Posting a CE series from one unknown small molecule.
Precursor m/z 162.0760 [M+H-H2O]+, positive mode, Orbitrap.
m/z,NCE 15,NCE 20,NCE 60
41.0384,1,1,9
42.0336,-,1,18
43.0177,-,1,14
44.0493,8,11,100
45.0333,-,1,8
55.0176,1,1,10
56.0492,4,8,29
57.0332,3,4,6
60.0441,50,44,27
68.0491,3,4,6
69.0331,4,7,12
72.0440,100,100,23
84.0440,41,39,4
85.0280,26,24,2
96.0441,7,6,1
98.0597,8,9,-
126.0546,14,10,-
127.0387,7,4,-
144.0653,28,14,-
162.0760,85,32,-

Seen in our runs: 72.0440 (C3H6NO+) tops the low-energy scan, 44.0493 (C2H6N+) tops the high-energy scan.
For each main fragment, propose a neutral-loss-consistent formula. 144.0653 C6H10NO3+, 126.0546 C6H8NO2+, 85.0280 C4H5O2+, 84.0440 C4H6NO+, 72.0440 C3H6NO+, 69.0331 C4H5O+, 60.0441 C2H6NO+, 56.0492 C3H6N+. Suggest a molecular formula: C6H13NO5. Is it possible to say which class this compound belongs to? Carbohydrates and carbohydrate conjugates. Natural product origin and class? Carbohydrates / Aminosugars and aminoglycosides / Aminosugars. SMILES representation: NC(C=O)C(O)C(O)C(O)CO. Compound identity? (2R,3R,4S,5R)-2-amino-3,4,5,6-tetrahydroxyhexanal.
